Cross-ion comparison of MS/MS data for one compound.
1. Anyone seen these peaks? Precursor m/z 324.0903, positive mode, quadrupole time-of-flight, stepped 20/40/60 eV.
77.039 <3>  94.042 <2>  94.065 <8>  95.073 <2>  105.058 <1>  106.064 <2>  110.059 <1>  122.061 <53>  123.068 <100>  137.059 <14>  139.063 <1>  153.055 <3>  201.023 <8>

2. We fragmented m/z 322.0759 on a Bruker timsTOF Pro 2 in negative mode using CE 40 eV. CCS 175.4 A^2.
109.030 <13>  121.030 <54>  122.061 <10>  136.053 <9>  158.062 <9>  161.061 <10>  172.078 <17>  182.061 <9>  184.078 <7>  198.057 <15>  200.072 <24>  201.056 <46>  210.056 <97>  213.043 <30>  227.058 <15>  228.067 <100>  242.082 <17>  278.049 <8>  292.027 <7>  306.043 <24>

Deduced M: 323.0830 from 324.0903 as [M+H]+; 323.0832 from 322.0759 as [M-H]-.
Based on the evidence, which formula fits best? C15H17NO5S. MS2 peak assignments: from the [M+H]+ precursor, 201.023 C8H9O4S+; 137.059 C8H9O2+; 123.068 C7H9NO+; 122.061 C7H8NO+; 94.065 C6H8N+. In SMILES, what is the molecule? COc1ccc(S(=O)(=O)Nc2ccc(C)c(O)c2)cc1OC.
